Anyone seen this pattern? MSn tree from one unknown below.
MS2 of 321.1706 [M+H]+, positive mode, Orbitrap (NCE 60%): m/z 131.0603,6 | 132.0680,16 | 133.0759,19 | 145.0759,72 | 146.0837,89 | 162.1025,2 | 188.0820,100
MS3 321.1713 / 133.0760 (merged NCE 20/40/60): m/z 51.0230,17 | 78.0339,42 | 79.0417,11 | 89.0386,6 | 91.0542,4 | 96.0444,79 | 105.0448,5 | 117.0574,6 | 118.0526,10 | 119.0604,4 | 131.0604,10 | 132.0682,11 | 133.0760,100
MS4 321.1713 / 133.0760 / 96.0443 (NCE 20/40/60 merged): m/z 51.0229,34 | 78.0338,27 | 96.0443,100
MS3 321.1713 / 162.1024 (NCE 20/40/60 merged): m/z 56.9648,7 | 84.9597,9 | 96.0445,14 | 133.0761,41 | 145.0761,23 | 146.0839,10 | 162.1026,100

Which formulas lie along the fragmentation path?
C19H21N4O+, minus C11H12N2O gives C8H9N2+
C19H21N4O+, minus C10H9NO gives C9H12N3+
Composition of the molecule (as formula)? C19H20N4O. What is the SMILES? Cc1nc2ccccn2c1CNC(=O)NCC1Cc2ccccc21.
